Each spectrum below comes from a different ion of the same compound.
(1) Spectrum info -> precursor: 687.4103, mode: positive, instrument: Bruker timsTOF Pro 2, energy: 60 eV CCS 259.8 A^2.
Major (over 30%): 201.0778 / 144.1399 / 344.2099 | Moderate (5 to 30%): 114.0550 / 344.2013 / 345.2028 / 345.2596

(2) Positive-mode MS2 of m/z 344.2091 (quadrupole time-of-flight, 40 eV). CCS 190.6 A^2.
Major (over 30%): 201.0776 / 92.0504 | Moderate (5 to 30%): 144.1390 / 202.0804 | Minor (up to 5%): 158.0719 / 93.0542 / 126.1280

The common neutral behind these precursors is 343.2015 from 687.4103 as [2M+H]+; 343.2018 from 344.2091 as [M+H]+.
{"formula": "C18H25N5O2", "fragments": "from the [2M+H]+ precursor, 344.2099 C18H26N5O2+; 201.0778 C10H9N4O+; 144.1399 C8H18NO+", "smiles": "c1nn(Cc2ccccn2)cc1NC(=O)N1CCC(C(C)CO)CC1"}
